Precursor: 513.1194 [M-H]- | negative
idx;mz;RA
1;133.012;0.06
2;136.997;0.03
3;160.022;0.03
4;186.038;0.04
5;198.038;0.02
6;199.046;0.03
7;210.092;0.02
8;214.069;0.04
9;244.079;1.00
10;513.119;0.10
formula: C25H21F3N4O3S
precursor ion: C25H20F3N4O3S-
class: Organoheterocyclic compounds > Azoles > Oxadiazoles
smiles: O=C(NCC1(c2nc(-c3ccccc3)cs2)CCOCC1)c1cccc(-c2noc(C(F)(F)F)n2)c1
instrument: Orbitrap ID-X, MSn scans merged into one pseudo-MS2
collision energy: NCE 20/30/40/60 merged
